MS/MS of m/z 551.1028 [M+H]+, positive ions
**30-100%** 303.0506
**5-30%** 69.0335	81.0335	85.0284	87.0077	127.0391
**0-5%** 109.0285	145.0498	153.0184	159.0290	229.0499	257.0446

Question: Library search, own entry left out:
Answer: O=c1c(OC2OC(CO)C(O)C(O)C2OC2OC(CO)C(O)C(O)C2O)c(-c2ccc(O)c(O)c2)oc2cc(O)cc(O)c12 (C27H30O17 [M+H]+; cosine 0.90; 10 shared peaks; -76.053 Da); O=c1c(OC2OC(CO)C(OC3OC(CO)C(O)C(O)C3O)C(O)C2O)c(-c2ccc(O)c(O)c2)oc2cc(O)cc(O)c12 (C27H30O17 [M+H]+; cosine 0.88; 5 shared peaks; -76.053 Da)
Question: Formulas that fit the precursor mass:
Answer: C15H25Cl2F5N6O4S (0.0 ppm), C24H22O15 (-0.6 ppm), C25H17F2N6O5P (-2.0 ppm); 404 CHNOPSFCl formulas within 5 ppm
Question: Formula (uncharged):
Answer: C24H22O15
Question: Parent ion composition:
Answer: C24H23O15+
Question: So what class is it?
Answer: Phenylpropanoids and polyketides > Flavonoids > Flavonoid glycosides
Question: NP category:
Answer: Shikimates and Phenylpropanoids > Flavonoids > Flavonols
Question: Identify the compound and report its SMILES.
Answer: O=C(O)CC(=O)OCC1OC(Oc2c(-c3ccc(O)c(O)c3)oc3cc(O)cc(O)c3c2=O)C(O)C(O)C1O
Question: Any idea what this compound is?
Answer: Quercetin 3-O-malonylglucoside
Question: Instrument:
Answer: Orbitrap ID-X
Question: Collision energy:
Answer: NCE 15/20/60 merged
